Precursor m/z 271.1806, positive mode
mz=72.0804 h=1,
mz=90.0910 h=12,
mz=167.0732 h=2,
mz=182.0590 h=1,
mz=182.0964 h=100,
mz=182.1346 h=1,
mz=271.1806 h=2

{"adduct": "[M+H]+", "formula": "C17H22N2O", "precursor_ion": "C17H23N2O+", "fragments": "182.0964 C13H12N+; 90.0910 C4H12NO+", "smiles": "CN(C)CCOC(C)(c1ccccc1)c1ccccn1", "name": "UNII-WC177DTO9Q", "instrument": "Orbitrap ID-X", "collision_energy": "NCE 20"}
